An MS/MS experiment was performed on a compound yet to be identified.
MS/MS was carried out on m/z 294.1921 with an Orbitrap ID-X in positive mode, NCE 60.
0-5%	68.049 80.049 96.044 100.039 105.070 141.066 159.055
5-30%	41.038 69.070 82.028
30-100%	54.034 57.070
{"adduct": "[M+H]+", "formula": "C14H23N5O2", "rdbe": "6", "groups": "methoxy, primary amine", "smiles": "COCC(N)Cc1cn(Cc2coc(C(C)(C)C)n2)nn1"}
